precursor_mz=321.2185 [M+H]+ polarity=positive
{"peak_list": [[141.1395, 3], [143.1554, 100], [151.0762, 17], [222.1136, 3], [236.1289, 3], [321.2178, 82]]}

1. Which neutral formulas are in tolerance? C18H28N2O3 (+3.8 ppm), C16H25FN6 (-3.9 ppm), C13H29ClN6O (+6.5 ppm), C13H26F2N6O (-7.5 ppm), C18H31ClF2 (+9.3 ppm); 16 CHNOPSFCl formulas within 10 ppm
2. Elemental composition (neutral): C18H28N2O3
3. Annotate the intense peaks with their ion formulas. 151.0762 C9H11O2+; 143.1554 C8H19N2+; 141.1395 C8H17N2+
4. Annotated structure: COc1ccc(CC(=O)N2CCN(C)CC2C(C)C)cc1OC
5. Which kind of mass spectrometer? Bruker timsTOF Pro 2
6. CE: 20 eV
7. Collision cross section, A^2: 178.1
